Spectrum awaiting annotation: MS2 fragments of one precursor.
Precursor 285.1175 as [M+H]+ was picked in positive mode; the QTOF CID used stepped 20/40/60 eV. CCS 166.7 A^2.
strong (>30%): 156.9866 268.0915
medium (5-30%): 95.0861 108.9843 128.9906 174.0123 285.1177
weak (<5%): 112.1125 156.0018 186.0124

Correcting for [M+H]+, the parent compound comes out at 285.1175 - 1.0073 = 284.1102 Da.
Formula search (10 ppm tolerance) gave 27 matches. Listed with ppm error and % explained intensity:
C9H15F3N4O3 +2.1 ppm, 98%
C15H16N4S +2.3 ppm, 89%
C14H18ClFN2O +3.7 ppm, 100%
C13H18FN2O2P +4.3 ppm, 100%
C7H20N6O2S2 +4.6 ppm, 98%
No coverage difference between C14H18ClFN2O and C13H18FN2O2P was observed; formula = C14H18ClFN2O (+3.7 ppm, RDBE 6).
Fragments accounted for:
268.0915 C14H16ClFNO+, loss of ammonia (H3N)
174.0123 C7H6ClFNO+, loss of C7H13N
156.9866 C7H3ClFO+, loss of C7H16N2
156.0018 C7H4ClFN+, loss of C7H15NO
128.9906 C6H3ClF+, loss of C8H16N2O
108.9843 C6H2Cl+, loss of C8H17FN2O
95.0861 C7H11+, loss of C7H8ClFN2O
Pieces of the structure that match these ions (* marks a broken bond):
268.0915 *CC(NC(=O)c1ccc(F)cc1Cl)C1CCCC1
174.0123 *NC(=O)c1ccc(F)cc1Cl
156.9866 *C(=O)c1ccc(F)cc1Cl
128.9906 *c1ccc(F)cc1Cl
What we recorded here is N-(2-amino-1-cyclopentylethyl)-2-chloro-4-fluorobenzamide, with formula C14H18ClFN2O and SMILES NCC(NC(=O)c1ccc(F)cc1Cl)C1CCCC1.
